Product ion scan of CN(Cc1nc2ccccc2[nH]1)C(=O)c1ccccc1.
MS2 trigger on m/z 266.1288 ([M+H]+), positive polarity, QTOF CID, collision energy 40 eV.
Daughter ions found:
77.039=64 "C6H5+"; 104.050=14 "C7H6N+"; 105.034=100 "C7H5O+"; 131.061=95 "C8H7N2+"
Ion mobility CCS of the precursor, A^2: 164.8
